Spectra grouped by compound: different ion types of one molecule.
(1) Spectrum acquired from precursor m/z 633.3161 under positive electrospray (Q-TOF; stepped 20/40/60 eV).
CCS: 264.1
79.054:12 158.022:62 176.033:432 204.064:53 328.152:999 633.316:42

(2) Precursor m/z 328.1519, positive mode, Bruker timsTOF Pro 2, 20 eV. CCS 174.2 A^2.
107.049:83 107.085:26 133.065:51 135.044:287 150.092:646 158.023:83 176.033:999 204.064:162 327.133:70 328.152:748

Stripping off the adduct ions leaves 305.1634 from 633.3161 as [2M+Na]+, 305.1627 from 328.1519 as [M+Na]+.
1. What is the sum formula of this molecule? C17H23NO4
2. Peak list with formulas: from the [M+Na]+ precursor, 204.064 C9H11NNaO3+, 176.033 C7H7NNaO3+, 150.092 C9H12NO+, 135.044 C8H7O2+, 107.049 C7H7O+
3. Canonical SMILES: CCOC1CC(OC(=O)c2ccc(C)[nH]c2=O)C12CCCC2
